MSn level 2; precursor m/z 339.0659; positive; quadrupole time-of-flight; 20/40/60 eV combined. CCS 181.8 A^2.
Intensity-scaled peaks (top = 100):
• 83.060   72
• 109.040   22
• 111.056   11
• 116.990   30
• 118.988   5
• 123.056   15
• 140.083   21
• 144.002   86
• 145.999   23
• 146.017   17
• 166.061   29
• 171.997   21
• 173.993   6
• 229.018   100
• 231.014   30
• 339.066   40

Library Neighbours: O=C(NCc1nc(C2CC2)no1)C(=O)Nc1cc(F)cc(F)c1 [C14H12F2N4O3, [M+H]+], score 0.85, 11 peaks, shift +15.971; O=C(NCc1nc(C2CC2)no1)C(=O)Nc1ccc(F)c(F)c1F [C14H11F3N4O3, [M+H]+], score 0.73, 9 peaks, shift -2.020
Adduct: [M+H]+
Formula: C14H12ClFN4O3
Groups: amide, benzene ring, aryl fluoride, aryl chloride
Smiles: O=C(NCc1nc(C2CC2)no1)C(=O)Nc1ccc(Cl)cc1F
Name: N'-(4-chloro-2-fluorophenyl)-N-[(3-cyclopropyl-1,2,4-oxadiazol-5-yl)methyl]ethanediamide
